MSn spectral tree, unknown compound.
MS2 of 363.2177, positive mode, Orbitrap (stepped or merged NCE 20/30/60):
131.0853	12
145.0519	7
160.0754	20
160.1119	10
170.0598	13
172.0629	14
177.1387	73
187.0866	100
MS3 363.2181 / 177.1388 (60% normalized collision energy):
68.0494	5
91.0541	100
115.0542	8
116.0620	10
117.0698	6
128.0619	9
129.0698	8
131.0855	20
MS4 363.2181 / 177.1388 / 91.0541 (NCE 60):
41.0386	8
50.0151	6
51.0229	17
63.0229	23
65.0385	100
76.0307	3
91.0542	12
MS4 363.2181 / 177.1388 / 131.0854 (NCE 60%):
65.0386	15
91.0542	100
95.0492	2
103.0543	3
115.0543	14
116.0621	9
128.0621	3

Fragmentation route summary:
C22H27N4O+, minus C11H10N2O gives C11H17N2+, minus C4H10N2 gives C7H7+
C22H27N4O+, minus C11H10N2O gives C11H17N2+, minus CH6N2 gives C10H11+
{"adduct": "[M+H]+", "formula": "C22H26N4O", "smiles": "COc1ccc(-c2[nH]ncc2CN2CC(CN)C(c3ccccc3)C2)cc1"}
